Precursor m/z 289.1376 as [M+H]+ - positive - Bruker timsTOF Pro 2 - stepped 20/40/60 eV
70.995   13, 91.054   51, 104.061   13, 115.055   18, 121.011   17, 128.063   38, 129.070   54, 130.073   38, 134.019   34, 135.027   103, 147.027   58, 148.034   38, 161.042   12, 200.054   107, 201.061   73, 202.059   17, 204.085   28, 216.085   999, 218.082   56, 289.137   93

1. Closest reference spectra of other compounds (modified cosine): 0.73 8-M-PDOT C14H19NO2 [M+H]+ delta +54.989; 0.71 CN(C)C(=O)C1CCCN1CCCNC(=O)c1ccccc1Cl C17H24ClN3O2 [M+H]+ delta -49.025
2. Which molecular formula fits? C16H20N2OS
3. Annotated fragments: 216.085 C13H14NS+, 201.061 C12H11NS+, 200.054 C12H10NS+
4. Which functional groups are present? amide; benzene ring; thiazole
5. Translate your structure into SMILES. CCc1sc(CCN(C)C(C)=O)nc1-c1ccccc1
6. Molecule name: N-[2-(5-ethyl-4-phenyl-1,3-thiazol-2-yl)ethyl]-N-methylacetamide
